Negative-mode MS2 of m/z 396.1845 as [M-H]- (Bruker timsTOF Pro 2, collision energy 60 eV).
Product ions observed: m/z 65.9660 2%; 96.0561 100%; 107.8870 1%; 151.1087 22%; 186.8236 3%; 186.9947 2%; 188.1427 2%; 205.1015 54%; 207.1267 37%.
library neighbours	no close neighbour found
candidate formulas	C15H32ClN5O3S (+0.9 ppm), C21H24FN5O2 (+0.9 ppm), C13H28FN7O4S (+2.6 ppm), C13H28F5N5OS (-4.3 ppm), C15H31N3O7S (+8.8 ppm); 69 CHNOPSFCl formulas within 10 ppm
formula	C21H24FN5O2
smiles	C(=O)(Nc1c(C)cnn1CC1CC1)C(Cc1c[nH]c2cc(F)ccc12)NC(C)=O
